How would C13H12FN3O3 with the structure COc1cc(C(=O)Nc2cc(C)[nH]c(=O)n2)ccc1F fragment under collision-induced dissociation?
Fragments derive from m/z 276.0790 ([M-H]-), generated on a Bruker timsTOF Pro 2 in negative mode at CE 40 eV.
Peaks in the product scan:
+++ (above 30% of base peak): 110.017, 178.018, 203.026, 217.042 [C11H6FN2O2-], 260.048 [C12H7FN3O3-]
++ (5-30%): 81.046 [C4H5N2-], 89.003 [C6HO-], 135.013 [C7H2FNO-], 149.029 [C8H4FNO-], 150.029 [C6H4N3O2-], 160.021, 193.041, 197.035, 219.021, 233.072
+ (below 5%): 90.011
CCS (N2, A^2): 164.3
